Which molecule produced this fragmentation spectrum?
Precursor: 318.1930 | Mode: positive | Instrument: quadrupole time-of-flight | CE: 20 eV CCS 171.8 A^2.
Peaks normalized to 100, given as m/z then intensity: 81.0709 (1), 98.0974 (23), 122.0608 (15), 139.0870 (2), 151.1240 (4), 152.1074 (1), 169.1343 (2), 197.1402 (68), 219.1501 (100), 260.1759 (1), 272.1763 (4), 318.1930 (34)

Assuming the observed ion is [M+H]+, M is 318.1930 - 1.0073 = 317.1857 Da.
Accurate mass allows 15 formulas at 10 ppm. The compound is C16H23N5O2 (+1.7 ppm, 8 rings plus double bonds).
Consistent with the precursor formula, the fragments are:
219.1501 C13H19N2O+, loss of C3H5N3O
197.1402 C9H17N4O+, loss of C7H7NO
151.1240 C9H15N2+, loss of C7H9N3O2
122.0608 C7H8NO+, loss of C9H16N4O
98.0974 C6H12N+, loss of C10H12N4O2
Candidate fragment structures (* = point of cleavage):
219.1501 *C1CCCCC1NCc1nc(C)ccc1O
197.1402 *NC1CCCCC1n1cc(CO)nn1
122.0608 *Cc1nc(C)ccc1O
98.0974 *NC1CCCCC1*
Output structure Cc1ccc(O)c(CNC2CCCCC2n2cc(CO)nn2)n1, formula C16H23N5O2.
